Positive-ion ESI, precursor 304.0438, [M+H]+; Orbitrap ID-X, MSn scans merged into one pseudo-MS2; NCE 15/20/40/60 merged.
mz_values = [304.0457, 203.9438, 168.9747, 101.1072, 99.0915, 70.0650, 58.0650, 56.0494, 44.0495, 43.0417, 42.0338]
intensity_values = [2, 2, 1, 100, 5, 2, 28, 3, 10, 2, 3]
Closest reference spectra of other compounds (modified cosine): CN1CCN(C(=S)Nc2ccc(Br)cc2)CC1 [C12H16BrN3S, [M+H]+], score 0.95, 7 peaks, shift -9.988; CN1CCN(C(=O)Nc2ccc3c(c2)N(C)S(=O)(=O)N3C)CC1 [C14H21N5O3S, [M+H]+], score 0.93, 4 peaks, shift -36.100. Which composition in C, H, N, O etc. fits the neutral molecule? C12H15Cl2N3S. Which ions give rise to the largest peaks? 101.1072 C5H13N2+, 99.0915 C5H11N2+, 58.0650 C3H8N+, 56.0494 C3H6N+, 44.0495 C2H6N+. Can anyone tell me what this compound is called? N-(3,4-dichlorophenyl)-4-methylpiperazine-1-carbothioamide. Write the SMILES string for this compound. CN1CCN(C(=S)Nc2ccc(Cl)c(Cl)c2)CC1.
